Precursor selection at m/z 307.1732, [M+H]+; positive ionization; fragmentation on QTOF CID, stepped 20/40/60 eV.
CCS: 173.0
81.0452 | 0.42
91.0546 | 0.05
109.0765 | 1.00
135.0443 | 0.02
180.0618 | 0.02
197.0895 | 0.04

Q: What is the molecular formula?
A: C16H20F2N4
Q: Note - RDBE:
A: 8
Q: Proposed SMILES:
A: c1(F)cccc(F)c1N1CCC(NCc2cnn(CC)c2)C1
